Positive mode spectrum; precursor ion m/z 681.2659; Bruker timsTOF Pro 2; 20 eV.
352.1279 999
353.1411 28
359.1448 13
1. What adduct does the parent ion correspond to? [2M+Na]+
2. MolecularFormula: C17H19N3O4
